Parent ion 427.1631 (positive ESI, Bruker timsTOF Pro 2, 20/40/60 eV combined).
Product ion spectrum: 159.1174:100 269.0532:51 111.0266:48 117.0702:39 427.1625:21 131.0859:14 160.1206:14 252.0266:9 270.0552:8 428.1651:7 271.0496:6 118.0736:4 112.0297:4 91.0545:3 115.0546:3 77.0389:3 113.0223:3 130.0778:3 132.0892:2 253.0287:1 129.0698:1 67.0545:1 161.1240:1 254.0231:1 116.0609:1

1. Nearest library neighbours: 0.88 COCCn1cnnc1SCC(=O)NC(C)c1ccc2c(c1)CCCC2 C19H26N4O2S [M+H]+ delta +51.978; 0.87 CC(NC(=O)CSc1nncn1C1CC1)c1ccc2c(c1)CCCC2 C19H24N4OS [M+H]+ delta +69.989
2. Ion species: [M+H]+
3. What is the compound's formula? C22H26N4OS2
4. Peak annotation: 269.0532 C10H13N4OS2+; 159.1174 C12H15+; 131.0859 C10H11+; 117.0702 C9H9+; 111.0266 C6H7S+
5. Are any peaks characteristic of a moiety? 91.0545 = benzyl/tropylium; 77.0389 = phenyl
6. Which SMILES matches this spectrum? CC(NC(=O)CSc1nncn1CCc1cccs1)c1ccc2c(c1)CCCC2
